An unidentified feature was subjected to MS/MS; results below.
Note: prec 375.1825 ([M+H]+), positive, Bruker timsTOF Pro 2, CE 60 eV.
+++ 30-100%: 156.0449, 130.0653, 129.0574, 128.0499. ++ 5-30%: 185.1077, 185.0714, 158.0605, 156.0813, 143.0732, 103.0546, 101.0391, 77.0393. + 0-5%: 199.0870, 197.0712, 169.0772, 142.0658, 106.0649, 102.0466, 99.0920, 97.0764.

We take [M+H]+, so the intact neutral weighs 375.1825 - 1.0073 = 374.1752 Da.
81 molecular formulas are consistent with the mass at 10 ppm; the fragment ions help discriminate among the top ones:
C19H23FN4O3 -0.5 ppm, 100%
C20H27N2O3P -1.9 ppm, 100%
C22H22N4O2 +2.5 ppm, 100%
C17H23ClN8 +4.8 ppm, 100%
C22H22N4O2 and C17H23ClN8 tie on the fragments. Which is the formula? C22H22N4O2 (+2.5 ppm, RDBE 14).
Going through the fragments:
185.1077 C12H13N2+, loss of C10H10N2O2
158.0605 C10H8NO+, loss of C12H15N3O
156.0449 C10H6NO+, loss of C12H17N3O
130.0653 C9H8N+, loss of C13H15N3O2
129.0574 C9H7N+, loss of C13H16N3O2
128.0499 C9H6N+, loss of C13H17N3O2
77.0393 C6H5+, loss of C16H18N4O2; phenyl
We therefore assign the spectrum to c1cnc2ccc(C(=O)N3CCN(CC(=O)Nc4ccccc4)CC3)cc2c1, a compound of formula C22H22N4O2.
